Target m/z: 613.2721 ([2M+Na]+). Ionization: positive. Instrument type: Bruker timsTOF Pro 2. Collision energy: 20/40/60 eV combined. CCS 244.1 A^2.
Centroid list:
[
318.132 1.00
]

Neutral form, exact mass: 295.1420
Give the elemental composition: C15H21NO5
